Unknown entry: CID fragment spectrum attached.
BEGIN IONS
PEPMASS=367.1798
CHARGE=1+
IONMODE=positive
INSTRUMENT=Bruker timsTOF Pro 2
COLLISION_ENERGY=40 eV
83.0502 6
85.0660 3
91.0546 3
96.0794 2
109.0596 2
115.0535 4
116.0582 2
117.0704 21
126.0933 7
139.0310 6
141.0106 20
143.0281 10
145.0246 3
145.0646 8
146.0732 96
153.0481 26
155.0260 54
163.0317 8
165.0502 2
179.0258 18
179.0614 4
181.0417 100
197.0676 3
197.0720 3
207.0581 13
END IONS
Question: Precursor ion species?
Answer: [M+H]+
Question: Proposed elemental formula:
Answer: C19H27ClN2O3
Question: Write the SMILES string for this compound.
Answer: NC(=O)C1CCCC(NCc2cc(Cl)ccc2OCC2CCCO2)C1
